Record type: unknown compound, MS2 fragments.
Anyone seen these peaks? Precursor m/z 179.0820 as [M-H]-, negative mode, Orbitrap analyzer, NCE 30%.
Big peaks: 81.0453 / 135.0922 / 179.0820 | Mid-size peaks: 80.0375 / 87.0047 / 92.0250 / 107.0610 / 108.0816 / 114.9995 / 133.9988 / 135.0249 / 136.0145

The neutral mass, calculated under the [M-H]- assumption, is 179.0820 + 1.0073 = 180.0893 Da.
2 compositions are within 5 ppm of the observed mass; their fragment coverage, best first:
C9H12N2O2 -3.3 ppm, 76%
C4H13ClN6 +1.4 ppm, 0%
m/z 135.0922: C8H11N2- (C9H12N2O2); unassigned (C4H13ClN6).
Final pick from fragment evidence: C9H12N2O2, at -3.3 ppm, RDBE 5.
Which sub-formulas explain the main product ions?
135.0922 C8H11N2-, loss of carbon dioxide (CO2)
107.0610 C6H7N2-, loss of C3H4O2
81.0453 C4H5N2-, loss of C5H6O2
80.0375 C4H4N2-, loss of C5H7O2
Cleavage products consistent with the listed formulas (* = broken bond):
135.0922 *CC1CCn2cncc2C1
107.0610 *CCn1cncc1C*
Pretty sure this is O=C(O)CC1CCn2cncc2C1 - formula checks out as C9H12N2O2.
